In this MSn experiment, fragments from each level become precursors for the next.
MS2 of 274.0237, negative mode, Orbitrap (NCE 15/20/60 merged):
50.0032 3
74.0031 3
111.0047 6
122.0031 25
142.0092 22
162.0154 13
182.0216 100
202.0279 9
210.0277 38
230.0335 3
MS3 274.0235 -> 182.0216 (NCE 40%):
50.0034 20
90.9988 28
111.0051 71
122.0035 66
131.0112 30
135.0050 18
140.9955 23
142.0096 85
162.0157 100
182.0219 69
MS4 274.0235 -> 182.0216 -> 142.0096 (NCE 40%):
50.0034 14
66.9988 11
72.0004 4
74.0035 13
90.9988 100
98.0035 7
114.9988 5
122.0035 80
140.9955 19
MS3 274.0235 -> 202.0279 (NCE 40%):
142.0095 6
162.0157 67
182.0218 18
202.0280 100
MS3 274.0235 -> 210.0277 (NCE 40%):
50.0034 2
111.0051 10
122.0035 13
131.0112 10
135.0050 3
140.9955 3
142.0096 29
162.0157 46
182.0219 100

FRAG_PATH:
C10H4F4N3O2- -(CHFO2)-> C9H3F3N3-
ADDUCT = [M-H]-
FORMULA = C10H5F4N3O2
SMILES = O=C(O)c1nnn(-c2ccccc2F)c1C(F)(F)F
